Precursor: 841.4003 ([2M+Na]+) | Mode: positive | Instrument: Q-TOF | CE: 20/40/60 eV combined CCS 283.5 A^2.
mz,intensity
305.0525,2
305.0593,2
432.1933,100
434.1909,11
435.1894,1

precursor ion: C40H62N6NaO8S2+
formula: C20H31N3O4S
smiles: CC1CCCC(C)N(C(=O)NCc2ccccc2S(=O)(=O)N2CCOCC2)C1
